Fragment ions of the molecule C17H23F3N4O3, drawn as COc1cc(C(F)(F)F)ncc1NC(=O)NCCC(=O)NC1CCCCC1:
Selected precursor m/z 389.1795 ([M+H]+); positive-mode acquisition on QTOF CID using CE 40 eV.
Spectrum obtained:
big peaks (>30%): 193.059 219.038
mid-size peaks (5-30%): 100.113 115.051 154.123 171.150 173.053 197.129 199.032
small peaks (<5%): 83.086
